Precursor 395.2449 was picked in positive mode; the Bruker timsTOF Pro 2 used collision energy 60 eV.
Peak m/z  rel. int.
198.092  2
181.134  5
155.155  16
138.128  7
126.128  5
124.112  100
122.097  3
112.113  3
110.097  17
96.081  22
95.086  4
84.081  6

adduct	[M+H]+
formula	C23H30N4O2
groups	tertiary amine, urea, benzene ring, pyridine, pyrrolidine
smiles	C(=O)(NCc1ccc(Cn2ccccc2=O)cc1)N1CCCC1C1CCCN1C
